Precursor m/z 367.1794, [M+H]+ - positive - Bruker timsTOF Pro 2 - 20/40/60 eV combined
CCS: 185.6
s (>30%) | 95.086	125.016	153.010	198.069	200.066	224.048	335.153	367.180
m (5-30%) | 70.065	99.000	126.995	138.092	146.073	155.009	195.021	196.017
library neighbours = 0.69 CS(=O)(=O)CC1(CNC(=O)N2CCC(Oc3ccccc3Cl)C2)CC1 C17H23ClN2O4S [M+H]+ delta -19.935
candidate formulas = C14H24F2N4O5 (+1.8 ppm), C17H23F5N2O (-2.5 ppm), C19H27ClN2O3 (+3.0 ppm); 65 CHNOPSFCl formulas within 10 ppm
formula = C19H27ClN2O3
neutral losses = CH4O (methanol) to 335.153
diagnostic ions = 125.016 = chlorobenzyl, 70.065 = pyrrolinium (proline/pyrrolidine immonium)
smiles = COCCC1(CNC(=O)N2CCC(Oc3ccccc3Cl)C2)CCC1
